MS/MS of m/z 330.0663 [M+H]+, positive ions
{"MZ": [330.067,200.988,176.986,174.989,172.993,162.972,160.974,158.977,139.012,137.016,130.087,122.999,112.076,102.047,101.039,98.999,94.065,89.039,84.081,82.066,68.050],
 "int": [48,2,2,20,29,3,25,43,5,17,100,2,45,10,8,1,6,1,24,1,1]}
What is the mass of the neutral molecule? 329.0585
Candidate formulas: C15H17Cl2NO3 (+1.4 ppm), C14H11N5O3S (+2.3 ppm), C12H16N3O4PS (-2.7 ppm), C10H16FNO8S (+2.9 ppm), C14H14ClF2N3S (+7.7 ppm); 84 CHNOPSFCl formulas within 10 ppm
Which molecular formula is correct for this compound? C15H17Cl2NO3
What's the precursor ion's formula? C15H18Cl2NO3+
Which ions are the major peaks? 158.977 C7H5Cl2+; 130.087 C6H12NO2+; 112.076 C6H10NO+
Tentative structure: O=C(O)C1CCN(C(=O)CCc2ccc(Cl)cc2Cl)CC1
Which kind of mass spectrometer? Bruker timsTOF Pro 2
Which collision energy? stepped 20/40/60 eV
Collision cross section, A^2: 172.5
